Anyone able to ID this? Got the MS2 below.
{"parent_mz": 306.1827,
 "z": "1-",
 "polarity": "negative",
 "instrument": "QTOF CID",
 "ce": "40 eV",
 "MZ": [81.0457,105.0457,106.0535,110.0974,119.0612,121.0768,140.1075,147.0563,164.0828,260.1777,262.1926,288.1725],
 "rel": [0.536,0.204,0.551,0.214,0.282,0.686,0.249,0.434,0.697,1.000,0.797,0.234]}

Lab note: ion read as [M-H]-, so M = 306.1827 + 1.0073 = 307.1900 Da.
A 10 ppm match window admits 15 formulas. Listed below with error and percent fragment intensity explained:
C16H25N3O3 +1.3 ppm, 100%
C10H26N7O2P +4.6 ppm, 73%
C9H22FN9O2 +6.3 ppm, 73%
C14H22FN7 -6.8 ppm, 82%
C12H21N9O +10.0 ppm, 65%
The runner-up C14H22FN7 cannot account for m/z 262.1926, which C16H25N3O3 explains as C15H24N3O-.
Best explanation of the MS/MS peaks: C16H25N3O3 (+1.3 ppm, RDBE 6).
Fragment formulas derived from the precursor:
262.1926 C15H24N3O-, loss of carbon dioxide (CO2)
260.1777 C15H22N3O-, loss of formic acid (or H2O + CO) (CH2O2)
164.0828 C8H10N3O-, loss of C8H14O2
147.0563 C8H7N2O-, loss of C8H17NO2
140.1075 C8H14NO-, loss of C8H10N2O2
121.0768 C7H9N2-, loss of C9H15NO3
119.0612 C7H7N2-, loss of C9H17NO3
106.0535 C6H6N2-, loss of C10H18NO3
81.0457 C4H5N2-, loss of C12H19NO3
Bond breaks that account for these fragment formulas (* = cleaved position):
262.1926 *CC(CNC(=O)C1CC1c1cncn1C)CC(C)C
260.1777 *CC(CNC(=O)C1CC1c1cncn1C)CC(C)C
164.0828 *NC(=O)C1CC1c1cncn1C
147.0563 *C(=O)C1CC1c1cncn1C
Structure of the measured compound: (3S)-5-methyl-3-({[(1RS,2RS)-2-(1-methyl-1H-imidazol-5-yl)cyclopropyl]formamido}methyl)hexanoic acid, C16H25N3O3, CC(C)CC(CNC(=O)C1CC1c1cncn1C)CC(=O)O.
